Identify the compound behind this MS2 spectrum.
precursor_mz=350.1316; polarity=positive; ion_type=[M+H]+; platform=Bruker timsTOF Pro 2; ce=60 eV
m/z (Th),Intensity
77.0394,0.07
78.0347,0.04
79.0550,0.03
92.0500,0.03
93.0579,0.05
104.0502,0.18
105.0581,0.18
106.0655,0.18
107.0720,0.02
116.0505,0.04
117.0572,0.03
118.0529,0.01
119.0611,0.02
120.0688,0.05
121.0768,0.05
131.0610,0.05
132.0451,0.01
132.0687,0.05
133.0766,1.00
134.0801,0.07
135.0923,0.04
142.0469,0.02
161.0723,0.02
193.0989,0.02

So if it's [M+H]+, the molecule itself is 350.1316 - 1.0073 = 349.1243 Da.
77 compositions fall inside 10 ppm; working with C17H17F2N3O3 (+1.5 ppm; RDBE 10).
How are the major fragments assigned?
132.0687 C8H8N2+, loss of C9H10F2NO3
106.0655 C7H8N+, loss of C10H10F2N2O3
Name: N-(3,4-difluorophenyl)-2-{[3-(2-methoxyacetamido)phenyl]amino}acetamide; Formula: C17H17F2N3O3; SMILES: N(C(=O)COC)c1cccc(NCC(=O)Nc2ccc(F)c(F)c2)c1
